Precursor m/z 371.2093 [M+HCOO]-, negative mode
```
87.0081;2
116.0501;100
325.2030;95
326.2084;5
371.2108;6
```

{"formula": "C19H26N4O", "fragments": "325.2030 C19H25N4O-, 116.0501 C8H6N-", "neutral_losses": "CH2O2 (formic acid from the adduct) to 325.2030", "groups": "tertiary amine; nitrile; urea; benzene ring; piperazine; pyrrolidine", "name": "N-[2-(3-cyanophenyl)ethyl]-3-ethyl-octahydropyrrolo[1,2-a]pyrazine-2-carboxamide", "smiles": "CCC1CN2CCCC2CN1C(=O)NCCc1cccc(C#N)c1", "instrument": "Bruker timsTOF Pro 2", "collision_energy": "stepped 20/40/60 eV", "ccs": "193.1"}
